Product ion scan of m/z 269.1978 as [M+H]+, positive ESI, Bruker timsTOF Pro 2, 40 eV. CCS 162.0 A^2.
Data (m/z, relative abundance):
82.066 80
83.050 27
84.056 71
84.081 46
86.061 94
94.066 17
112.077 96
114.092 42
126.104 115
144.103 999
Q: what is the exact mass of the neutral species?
268.1899
Ion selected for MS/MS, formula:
C13H25N4O2+
Interpreted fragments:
144.103 C7H14NO2+; 126.104 C6H12N3+; 114.092 C6H12NO+; 112.077 C6H10NO+; 86.061 C4H8NO+; 84.081 C5H10N+; 84.056 C3H6N3+; 82.066 C5H8N+
Assign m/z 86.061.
C4H8NO+
Going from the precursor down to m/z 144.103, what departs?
C6H11N3
Determine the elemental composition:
C13H24N4O2
Determine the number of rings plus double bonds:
4
Detected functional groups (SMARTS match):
alcohol; methoxy; tertiary amine; pyrrolidine
Proposed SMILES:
CCCn1c(C)nnc1CN1CC(OC)CC1CO
